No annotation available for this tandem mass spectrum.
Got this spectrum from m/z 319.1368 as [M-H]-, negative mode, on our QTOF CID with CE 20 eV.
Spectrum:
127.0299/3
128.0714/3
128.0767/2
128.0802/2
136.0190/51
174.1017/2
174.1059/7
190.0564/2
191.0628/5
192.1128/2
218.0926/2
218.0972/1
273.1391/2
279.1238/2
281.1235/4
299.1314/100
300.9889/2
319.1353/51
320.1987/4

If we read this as [M-H]-, the neutral should be 319.1368 + 1.0073 = 320.1441 Da.
Formula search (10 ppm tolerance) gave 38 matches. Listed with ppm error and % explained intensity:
C8H22F2N6O3S -0.4 ppm, 91%
C19H17FN4 +1.1 ppm, 86%
C9H15F3N10 +2.3 ppm, 88%
C16H18F2N4O -2.5 ppm, 93%
C16H21FN4S -9.4 ppm, 88%
Formula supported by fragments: C16H18F2N4O, -2.5 ppm, RDBE 9.
So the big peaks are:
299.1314 C16H16FN4O-, loss of hydrogen fluoride (FH)
281.1235 C13H15F2N4O-, loss of C3H2
191.0628 C10H8FN2O-, loss of C6H9FN2
ID: Cn1nccc1C1CCCN1CC(=O)Nc1ccc(F)cc1F  FORMULA: C16H18F2N4O
